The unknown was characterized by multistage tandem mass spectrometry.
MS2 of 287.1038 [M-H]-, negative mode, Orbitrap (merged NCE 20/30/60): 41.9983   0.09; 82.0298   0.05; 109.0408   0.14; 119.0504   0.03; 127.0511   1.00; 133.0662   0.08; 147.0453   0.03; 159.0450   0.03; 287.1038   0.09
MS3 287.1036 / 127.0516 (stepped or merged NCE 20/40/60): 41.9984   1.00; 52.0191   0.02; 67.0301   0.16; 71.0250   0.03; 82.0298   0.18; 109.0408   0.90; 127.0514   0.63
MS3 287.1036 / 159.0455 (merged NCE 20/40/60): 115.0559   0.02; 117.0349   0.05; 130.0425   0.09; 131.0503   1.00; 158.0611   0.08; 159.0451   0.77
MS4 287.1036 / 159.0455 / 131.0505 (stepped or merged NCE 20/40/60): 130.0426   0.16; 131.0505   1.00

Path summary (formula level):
C15H15N2O4-, minus C10H8O2 gives C5H7N2O2-
C15H15N2O4-, minus C5H8N2O2 gives C10H7O2-, minus CO gives C9H7O-
Which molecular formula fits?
C15H16N2O4
Which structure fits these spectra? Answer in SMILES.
O1CC(C(=O)NC2CCC(=O)NC2=O)Cc2ccccc21
